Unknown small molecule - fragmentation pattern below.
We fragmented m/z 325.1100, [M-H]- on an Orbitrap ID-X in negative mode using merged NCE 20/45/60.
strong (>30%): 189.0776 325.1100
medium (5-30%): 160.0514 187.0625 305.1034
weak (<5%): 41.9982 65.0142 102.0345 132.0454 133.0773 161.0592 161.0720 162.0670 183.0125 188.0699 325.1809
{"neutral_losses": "FH (hydrogen fluoride) to 305.1034", "formula": "C17H15FN4O2", "smiles": "O=C(Cc1ccccc1F)N1CCc2c(nc3cc[nH]n3c2=O)C1", "name": "6-[2-(2-fluorophenyl)acetyl]-5,6,7,8-tetrahydropyrazolo[1,5-a]pyrido[3,4-d]pyrimidin-9(1H)-one"}
